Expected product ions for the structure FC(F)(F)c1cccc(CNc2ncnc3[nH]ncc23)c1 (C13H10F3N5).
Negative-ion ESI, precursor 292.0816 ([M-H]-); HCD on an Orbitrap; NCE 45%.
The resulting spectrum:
strong (>30%): 92.025 105.033 119.036 [C5H3N4-] 132.031 [C5H2N5-] 133.039 [C5H3N5-] 145.027 [C7H4F3-]
medium (5-30%): 64.006 65.014 90.009 146.047 [C6H4N5-] 245.064 292.082 [C13H9F3N5-]
